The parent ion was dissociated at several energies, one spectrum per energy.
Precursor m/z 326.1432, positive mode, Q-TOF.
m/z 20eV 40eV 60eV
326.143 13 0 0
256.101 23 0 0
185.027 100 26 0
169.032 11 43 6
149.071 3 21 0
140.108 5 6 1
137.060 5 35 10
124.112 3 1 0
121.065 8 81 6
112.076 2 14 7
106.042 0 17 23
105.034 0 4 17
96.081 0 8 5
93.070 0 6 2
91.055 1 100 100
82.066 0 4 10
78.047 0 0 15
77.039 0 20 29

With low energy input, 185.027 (C8H9O3S+) is the prominent product ion; with high energy input, 91.055 (C7H7+) is.
ADDUCT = [M+H]+
FRAGMENTS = 256.101 C12H18NO3S+, 185.027 C8H9O3S+, 169.032 C8H9O2S+, 121.065 C8H9O+, 112.076 C6H10NO+, 106.042 C7H6O+, 105.034 C7H5O+, 91.055 C7H7+
FORMULA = C16H23NO4S
SMILES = COc1ccc(S(=O)(=O)N(CC2CCOC2)C2CC2)cc1C
